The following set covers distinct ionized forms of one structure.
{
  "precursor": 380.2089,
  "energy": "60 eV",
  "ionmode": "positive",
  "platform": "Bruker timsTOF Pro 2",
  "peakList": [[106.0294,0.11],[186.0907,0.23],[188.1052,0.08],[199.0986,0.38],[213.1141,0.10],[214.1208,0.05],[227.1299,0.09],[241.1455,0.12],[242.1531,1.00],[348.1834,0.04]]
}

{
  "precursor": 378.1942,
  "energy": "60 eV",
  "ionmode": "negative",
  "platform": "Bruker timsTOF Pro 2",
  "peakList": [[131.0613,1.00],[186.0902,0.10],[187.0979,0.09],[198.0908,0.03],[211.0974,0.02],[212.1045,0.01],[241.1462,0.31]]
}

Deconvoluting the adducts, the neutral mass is 379.2016 from 380.2089 as [M+H]+; 379.2015 from 378.1942 as [M-H]-.
{"formula": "C21H25N5O2", "fragments": "from the [M+H]+ precursor, 241.1455 C14H17N4+; 227.1299 C13H15N4+; 213.1141 C12H13N4+; 199.0986 C11H11N4+; 106.0294 C6H4NO+", "smiles": "COC(=O)c1cc(CNc2cc(-c3nnc4n3CCCCC4)ccc2C)c[nH]1"}
